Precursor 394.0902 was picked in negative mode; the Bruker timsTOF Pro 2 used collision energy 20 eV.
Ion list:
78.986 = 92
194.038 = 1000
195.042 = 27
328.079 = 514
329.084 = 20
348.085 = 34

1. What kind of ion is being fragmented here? [M+HCOO]-
2. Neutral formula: C15H21ClFNO3S
3. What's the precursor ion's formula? C16H22ClFNO5S-
4. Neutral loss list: CH2O2 (formic acid from the adduct) to 348.085
5. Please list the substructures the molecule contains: amide, sulfone, benzene ring, aryl fluoride, aryl chloride
6. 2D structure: CC(CCS(C)(=O)=O)NC(=O)C(C)(C)c1ccc(Cl)cc1F
